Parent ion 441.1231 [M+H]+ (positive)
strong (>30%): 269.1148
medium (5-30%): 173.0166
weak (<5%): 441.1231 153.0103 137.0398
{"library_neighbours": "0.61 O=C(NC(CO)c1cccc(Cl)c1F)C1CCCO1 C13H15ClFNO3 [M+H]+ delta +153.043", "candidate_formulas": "C21H18ClFN6O2 (-1.3 ppm), C23H17N6O2P (+1.7 ppm), C16H15F3N8O4 (-2.3 ppm), C11H27ClFN6O5PS (-3.5 ppm), C12H27Cl2FN6O4S (-3.9 ppm); 148 CHNOPSFCl formulas within 5 ppm", "formula": "C21H18ClFN6O2", "class": "Pyrimidines and pyrimidine derivatives", "smiles": "Cn1nccc1Nc1nccc(-c2ccn(C(CO)c3ccc(Cl)c(F)c3)c(=O)c2)n1", "name": "Ravoxertinib", "instrument": "Orbitrap ID-X", "collision_energy": "NCE 20%"}
